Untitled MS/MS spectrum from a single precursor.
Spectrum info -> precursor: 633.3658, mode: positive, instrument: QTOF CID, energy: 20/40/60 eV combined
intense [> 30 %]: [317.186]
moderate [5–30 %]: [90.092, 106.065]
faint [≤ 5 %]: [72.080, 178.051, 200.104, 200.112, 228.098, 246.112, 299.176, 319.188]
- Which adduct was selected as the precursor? [2M+H]+
- Neutral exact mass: 316.1787
- Predicted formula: C18H24N2O3
- SMILES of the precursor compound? CCC(CO)NC(=O)Cc1ccc(NC(=O)C2CC=CC2)cc1
